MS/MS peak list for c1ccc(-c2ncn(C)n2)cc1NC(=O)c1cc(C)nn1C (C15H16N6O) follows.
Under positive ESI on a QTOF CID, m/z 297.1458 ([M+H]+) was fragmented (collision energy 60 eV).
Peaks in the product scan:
BIG PEAKS [above 30% of base peak] at m/z 123.056.
MID-SIZE PEAKS [5-30%] at m/z 90.034	97.077	145.040	146.072	158.072	117.045	119.061.
